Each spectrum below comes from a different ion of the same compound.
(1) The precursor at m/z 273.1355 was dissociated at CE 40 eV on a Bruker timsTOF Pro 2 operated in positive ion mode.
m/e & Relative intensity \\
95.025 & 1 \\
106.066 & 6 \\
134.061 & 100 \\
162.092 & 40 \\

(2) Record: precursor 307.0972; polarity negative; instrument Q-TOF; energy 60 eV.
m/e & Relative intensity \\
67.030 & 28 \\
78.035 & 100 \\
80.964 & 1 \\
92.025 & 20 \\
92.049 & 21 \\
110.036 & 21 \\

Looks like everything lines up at 272.1282 from 273.1355 as [M+H]+, 272.1278 from 307.0972 as [M+Cl]- neutral.
Molecular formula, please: C14H16N4O2. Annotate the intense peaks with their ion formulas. from the [M+H]+ precursor, 162.092 C10H12NO+; 134.061 C8H8NO+; 106.066 C7H8N+. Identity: N-[(2R,3S)-2-(pyridin-4-yl)oxan-3-yl]-1H-pyrazole-3-carboxamide. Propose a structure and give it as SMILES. O1CCCC(NC(=O)c2cc[nH]n2)C1c1ccncc1.
